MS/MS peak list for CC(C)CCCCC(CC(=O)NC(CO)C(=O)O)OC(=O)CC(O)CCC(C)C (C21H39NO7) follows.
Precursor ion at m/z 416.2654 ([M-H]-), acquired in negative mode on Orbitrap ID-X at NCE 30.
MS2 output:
256.155 ... 1000 / 226.144 ... 579 / 159.103 ... 353 / 194.155 ... 117 / 104.035 ... 96 /
59.014 ... 88 / 242.139 ... 64 / 74.025 ... 52
